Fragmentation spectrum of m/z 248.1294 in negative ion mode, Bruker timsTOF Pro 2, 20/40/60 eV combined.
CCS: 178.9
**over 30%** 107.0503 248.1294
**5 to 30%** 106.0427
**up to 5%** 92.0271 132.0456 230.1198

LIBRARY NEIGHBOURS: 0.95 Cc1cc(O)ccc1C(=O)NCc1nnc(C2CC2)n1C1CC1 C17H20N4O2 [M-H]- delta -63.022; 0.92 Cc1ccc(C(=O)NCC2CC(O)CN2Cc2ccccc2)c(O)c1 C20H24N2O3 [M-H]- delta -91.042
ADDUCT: [M-H]-
FORMULA: C14H19NO3
FRAGMENTS: 132.0456 C8H6NO-, 107.0503 C7H7O-, 106.0427 C7H6O-
RDBE: 6
SMILES: Cc1cc(O)ccc1C(=O)NC1CCCC1CO
